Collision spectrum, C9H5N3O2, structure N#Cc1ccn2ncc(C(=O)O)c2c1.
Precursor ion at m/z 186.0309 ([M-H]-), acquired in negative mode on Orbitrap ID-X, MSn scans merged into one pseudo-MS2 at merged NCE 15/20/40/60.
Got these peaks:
50.003 23
64.019 55
88.019 95
114.035 58
115.030 999
142.041 734
186.031 31
